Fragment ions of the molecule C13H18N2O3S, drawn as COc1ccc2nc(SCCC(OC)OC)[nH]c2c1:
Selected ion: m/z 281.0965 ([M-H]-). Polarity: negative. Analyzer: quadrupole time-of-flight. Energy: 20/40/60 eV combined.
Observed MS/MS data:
s >30%: m/z 162.998,164.005,179.029,266.073,281.097
m 5-30%: m/z 119.025,178.021
CCS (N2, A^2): 166.4
